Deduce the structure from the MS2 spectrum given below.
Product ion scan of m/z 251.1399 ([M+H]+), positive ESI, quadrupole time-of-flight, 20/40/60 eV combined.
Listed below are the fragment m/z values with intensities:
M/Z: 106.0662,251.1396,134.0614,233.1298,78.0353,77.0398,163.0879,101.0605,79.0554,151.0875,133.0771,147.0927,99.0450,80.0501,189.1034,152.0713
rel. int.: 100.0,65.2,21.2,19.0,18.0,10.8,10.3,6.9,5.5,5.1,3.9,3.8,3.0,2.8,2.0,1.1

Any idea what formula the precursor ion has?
C13H19N2O3+
What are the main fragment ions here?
233.1298 C13H17N2O2+; 163.0879 C9H11N2O+; 151.0875 C8H11N2O+; 134.0614 C8H8NO+; 106.0662 C7H8N+; 101.0605 C5H9O2+; 78.0353 C5H4N+; 77.0398 C6H5+
Which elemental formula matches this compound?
C13H18N2O3
Calculate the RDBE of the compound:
6
Functional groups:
amide; pyridine
Suggested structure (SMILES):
CCc1cccnc1C(=O)NCC1COCCO1
